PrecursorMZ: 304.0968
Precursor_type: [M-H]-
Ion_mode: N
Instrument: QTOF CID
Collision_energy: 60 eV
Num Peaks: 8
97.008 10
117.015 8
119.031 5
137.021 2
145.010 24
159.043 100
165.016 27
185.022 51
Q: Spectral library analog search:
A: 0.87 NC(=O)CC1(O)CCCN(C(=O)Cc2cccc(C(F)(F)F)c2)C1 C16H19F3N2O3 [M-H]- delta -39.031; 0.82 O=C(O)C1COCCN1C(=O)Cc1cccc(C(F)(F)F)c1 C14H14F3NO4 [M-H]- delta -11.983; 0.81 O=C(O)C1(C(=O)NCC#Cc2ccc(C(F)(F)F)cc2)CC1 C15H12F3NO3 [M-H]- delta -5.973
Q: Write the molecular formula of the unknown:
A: C14H15F4NO2
Q: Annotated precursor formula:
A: C14H14F4NO2-
Q: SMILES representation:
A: O=C(Cc1cccc(C(F)(F)F)c1)N1CC(F)CC1CO
